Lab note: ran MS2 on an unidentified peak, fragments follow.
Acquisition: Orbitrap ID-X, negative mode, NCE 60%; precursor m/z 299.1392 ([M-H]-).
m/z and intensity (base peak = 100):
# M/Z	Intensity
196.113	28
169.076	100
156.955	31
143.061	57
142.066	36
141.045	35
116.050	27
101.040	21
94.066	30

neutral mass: 300.1474
precursor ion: C17H19N2O3-
fragments: 196.113 C14H14N-, 169.076 C11H9N2-, 143.061 C9H7N2-, 141.045 C9H5N2-, 101.040 C8H5-
formula: C17H20N2O3
rdbe: 9
groups: carboxylic acid, methoxy, benzene ring, pyrazole
smiles: COC1CCC(C(=O)O)(n2cc(-c3ccccc3)cn2)CC1
